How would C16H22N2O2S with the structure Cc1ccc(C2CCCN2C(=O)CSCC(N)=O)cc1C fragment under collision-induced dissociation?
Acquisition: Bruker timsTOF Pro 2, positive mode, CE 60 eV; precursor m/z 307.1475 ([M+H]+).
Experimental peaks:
mass/charge;I(rel);Ion
91.0546;28;C7H7+
105.0699;34;C8H9+
115.0545;20;C9H7+
119.0859;62;C9H11+
128.0623;27;C10H8+
129.0703;100;C10H9+
131.0857;27;C10H11+
141.0703;28;C11H9+
142.0774;21;C11H10+
143.0854;24;C11H11+
144.0938;55;C11H12+
156.0940;31;C12H12+
CCS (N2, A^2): 173.4
